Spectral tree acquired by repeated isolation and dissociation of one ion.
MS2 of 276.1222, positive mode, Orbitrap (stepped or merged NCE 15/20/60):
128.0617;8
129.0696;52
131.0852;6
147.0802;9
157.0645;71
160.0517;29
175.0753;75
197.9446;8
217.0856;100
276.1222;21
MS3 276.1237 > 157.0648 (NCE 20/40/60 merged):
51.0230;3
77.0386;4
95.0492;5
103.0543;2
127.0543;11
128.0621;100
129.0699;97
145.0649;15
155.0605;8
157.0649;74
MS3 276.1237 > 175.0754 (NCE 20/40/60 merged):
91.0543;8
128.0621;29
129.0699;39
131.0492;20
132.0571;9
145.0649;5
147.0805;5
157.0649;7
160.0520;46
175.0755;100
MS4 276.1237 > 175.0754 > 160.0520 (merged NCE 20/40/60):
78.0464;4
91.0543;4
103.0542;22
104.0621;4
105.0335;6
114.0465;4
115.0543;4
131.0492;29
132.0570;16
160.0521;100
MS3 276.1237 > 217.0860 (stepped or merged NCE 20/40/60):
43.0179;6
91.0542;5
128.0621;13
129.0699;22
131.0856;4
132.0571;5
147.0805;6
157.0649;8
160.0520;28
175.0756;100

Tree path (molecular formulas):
C15H18NO4+ -(C4H9NO3)-> C11H9O+
C15H18NO4+ -(C4H7NO2)-> C11H11O2+ -(CH3)-> C10H8O2+
C15H18NO4+ -(C2H5NO)-> C13H13O3+
Adduct: [M+NH4]+
Formula: C15H14O4
Smiles: CC(=O)Oc1cc(C)c(OC(C)=O)c2ccccc12
Name: Acetomenaphthone
